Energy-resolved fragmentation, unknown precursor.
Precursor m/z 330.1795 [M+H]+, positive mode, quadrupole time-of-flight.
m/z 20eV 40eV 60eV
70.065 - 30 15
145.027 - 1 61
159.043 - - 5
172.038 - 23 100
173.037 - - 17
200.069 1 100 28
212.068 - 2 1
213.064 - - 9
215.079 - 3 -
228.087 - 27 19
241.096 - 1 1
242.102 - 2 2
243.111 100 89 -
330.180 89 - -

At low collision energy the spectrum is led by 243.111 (C12H14F3N2+); at high energy, 172.038 (C8H5F3N+) takes over.
{"formula": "C16H22F3N3O", "smiles": "CCNC(=O)CCN1CCN(c2cccc(C(F)(F)F)c2)CC1"}
